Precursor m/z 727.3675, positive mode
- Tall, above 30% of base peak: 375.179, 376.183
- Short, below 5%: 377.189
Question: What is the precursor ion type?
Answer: [2M+Na]+
Question: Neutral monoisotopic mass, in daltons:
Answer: 352.1899
Question: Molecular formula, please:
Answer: C20H24N4O2
Question: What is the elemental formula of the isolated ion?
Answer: C40H48N8NaO4+
Question: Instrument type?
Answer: Bruker timsTOF Pro 2
Question: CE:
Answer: stepped 20/40/60 eV
Question: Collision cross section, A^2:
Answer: 275.9
